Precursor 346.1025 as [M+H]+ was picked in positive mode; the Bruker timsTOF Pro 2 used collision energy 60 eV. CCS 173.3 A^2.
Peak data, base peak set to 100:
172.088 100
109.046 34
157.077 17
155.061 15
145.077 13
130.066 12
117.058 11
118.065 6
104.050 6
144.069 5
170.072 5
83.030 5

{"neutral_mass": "345.0947", "precursor_ion": "C17H17FN3O2S+", "fragments": "157.077 C10H9N2+; 109.046 C7H6F+", "diagnostic_ions": "109.046 = fluorobenzyl", "formula": "C17H16FN3O2S", "rdbe": "11", "groups": "sulfonamide, benzene ring, imidazole, aryl fluoride", "smiles": "O=S(=O)(Cc1ccccc1F)NCc1ccccc1-n1ccnc1", "name": "1-(2-fluorophenyl)-N-{[2-(1H-imidazol-1-yl)phenyl]methyl}methanesulfonamide"}
